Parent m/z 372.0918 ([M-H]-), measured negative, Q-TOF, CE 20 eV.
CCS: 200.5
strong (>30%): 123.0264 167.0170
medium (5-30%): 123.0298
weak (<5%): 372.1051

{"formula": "C19H19NO5S", "smiles": "CC(OC(=O)c1cc2c(s1)CCC2)C(=O)Nc1ccc2c(c1)OCCO2"}
